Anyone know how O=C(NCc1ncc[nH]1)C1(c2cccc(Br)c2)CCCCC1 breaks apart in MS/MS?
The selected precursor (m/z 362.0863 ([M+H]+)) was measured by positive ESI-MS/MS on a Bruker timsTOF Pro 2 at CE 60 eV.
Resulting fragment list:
mz,intensity,formula
81.045,8,C4H5N2+
81.071,3,C6H9+
89.039,5,C7H5+
90.047,11,C7H6+
116.062,8,
143.086,2,
168.965,100,C7H6Br+
CCS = 180.7
